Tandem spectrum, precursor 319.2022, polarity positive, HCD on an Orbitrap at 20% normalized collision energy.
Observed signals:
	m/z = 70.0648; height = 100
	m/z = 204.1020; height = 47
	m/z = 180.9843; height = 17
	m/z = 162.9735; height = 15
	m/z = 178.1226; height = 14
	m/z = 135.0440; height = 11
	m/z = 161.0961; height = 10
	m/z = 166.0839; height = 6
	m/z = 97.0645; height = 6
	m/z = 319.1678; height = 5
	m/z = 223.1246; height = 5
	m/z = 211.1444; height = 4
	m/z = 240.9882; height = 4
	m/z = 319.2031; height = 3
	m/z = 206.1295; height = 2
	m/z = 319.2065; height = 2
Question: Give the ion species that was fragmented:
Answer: [M+H]+
Question: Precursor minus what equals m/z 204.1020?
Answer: C6H13NO
Question: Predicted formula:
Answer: C18H26N2O3
Question: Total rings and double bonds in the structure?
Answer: 7
Question: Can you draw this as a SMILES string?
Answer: c1(OC)ccc(C2CCCN2C(=O)NCC2CCOCC2)cc1
